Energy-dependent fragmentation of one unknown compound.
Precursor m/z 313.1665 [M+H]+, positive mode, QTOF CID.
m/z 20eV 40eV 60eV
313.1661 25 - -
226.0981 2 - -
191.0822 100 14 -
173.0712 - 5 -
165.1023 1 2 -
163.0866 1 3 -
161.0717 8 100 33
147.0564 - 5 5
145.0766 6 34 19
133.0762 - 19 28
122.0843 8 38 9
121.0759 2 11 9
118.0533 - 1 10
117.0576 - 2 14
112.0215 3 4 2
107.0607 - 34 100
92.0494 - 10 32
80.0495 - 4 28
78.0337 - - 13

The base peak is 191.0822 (C10H11N2O2+) when the collision energy is low and 107.0607 (C6H7N2+) when it is high.
fragments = 191.0822 C10H11N2O2+, 161.0717 C9H9N2O+, 145.0766 C9H9N2+, 133.0762 C8H9N2+, 122.0843 C7H10N2+, 121.0759 C7H9N2+, 118.0533 C7H6N2+, 117.0576 C8H7N+
formula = C17H20N4O2
smiles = CN(Cc1ccncc1)C(=O)c1cccnc1N1CCOCC1
